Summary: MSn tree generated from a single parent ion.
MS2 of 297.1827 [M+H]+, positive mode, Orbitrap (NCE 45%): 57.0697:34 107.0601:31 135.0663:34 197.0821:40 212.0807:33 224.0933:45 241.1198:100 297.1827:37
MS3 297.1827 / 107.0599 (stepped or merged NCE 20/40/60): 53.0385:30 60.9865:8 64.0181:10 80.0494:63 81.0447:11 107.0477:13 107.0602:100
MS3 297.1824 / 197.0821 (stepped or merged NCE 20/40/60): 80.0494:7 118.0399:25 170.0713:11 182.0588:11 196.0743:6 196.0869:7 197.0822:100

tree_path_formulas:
C16H21N6+, minus C10H14N4 gives C6H7N2+
- Determine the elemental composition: C16H20N6
- Propose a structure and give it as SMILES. CC(C)Cn1ncc(Nc2ncnc3[nH]ccc23)c1C1CC1
